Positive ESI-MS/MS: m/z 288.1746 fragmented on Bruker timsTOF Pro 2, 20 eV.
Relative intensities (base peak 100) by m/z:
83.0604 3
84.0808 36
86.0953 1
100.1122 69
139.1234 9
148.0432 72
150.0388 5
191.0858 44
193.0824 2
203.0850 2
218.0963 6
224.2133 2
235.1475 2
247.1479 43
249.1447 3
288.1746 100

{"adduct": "[M+H]+", "formula": "C13H25N3O2S", "smiles": "CC(C)CCN(CCC#N)S(=O)(=O)N1CCCCC1", "name": "3-[(3-methylbutyl)(piperidine-1-sulfonyl)amino]propanenitrile"}
